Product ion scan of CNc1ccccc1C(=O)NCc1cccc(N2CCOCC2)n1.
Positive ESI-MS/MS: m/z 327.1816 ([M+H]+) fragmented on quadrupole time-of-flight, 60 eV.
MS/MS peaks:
strong (>30%): 77.039 79.055 91.055 106.066 116.050 134.061
medium (5-30%): 89.039 132.045
Ion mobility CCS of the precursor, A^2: 178.3
